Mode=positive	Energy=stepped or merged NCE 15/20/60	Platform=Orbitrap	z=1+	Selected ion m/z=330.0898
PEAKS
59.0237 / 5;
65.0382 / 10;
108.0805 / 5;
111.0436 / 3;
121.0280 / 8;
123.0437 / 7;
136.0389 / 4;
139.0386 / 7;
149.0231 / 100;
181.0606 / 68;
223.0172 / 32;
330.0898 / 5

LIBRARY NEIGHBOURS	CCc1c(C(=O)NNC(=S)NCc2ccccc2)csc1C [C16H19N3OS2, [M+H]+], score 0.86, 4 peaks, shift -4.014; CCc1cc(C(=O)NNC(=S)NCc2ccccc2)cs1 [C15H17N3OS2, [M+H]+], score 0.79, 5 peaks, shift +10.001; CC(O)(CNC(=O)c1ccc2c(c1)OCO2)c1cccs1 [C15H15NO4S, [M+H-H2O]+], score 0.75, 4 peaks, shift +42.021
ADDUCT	[M+H]+
FORMULA	C16H15N3O3S
FRAGMENTS	223.0172 C9H7N2O3S+, 181.0606 C8H9N2O3+, 149.0231 C8H5O3+, 123.0437 C7H7O2+, 121.0280 C7H5O2+, 108.0805 C7H10N+, 65.0382 C5H5+, 59.0237 CH3N2O+
SMILES	c1cc2c(cc1C(=O)NNC(=S)Nc1cccc(C)c1)OCO2
NAME	2-(1,3-benzodioxol-5-ylcarbonyl)-N-(3-methylphenyl)hydrazinecarbothioamide
